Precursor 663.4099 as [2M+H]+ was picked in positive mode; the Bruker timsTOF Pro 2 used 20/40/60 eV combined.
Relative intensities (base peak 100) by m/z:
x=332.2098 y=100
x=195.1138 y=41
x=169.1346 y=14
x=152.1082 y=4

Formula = C17H25N5O2
Fragments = 332.2098 C17H26N5O2+, 195.1138 C10H15N2O2+, 169.1346 C9H17N2O+, 152.1082 C9H14NO+
Smiles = CN1CCC2(CCN(C(=O)NC3CCc4[nH]ncc4C3)CC2)C1=O
